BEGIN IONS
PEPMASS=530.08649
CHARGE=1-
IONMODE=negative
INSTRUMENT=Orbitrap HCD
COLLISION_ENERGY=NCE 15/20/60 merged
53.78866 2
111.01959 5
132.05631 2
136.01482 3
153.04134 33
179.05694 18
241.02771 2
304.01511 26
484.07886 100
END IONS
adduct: [M+HCOO]-
formula: C20H17Cl2N9O2
fragments: 484.07886 C20H16Cl2N9O2-
class: Pyrimidines and pyrimidine derivatives
smiles: c1nccn1-c1cnc(NCCNc2ccc([N+](=O)[O-])c(N)n2)nc1-c1ccc(Cl)cc1Cl
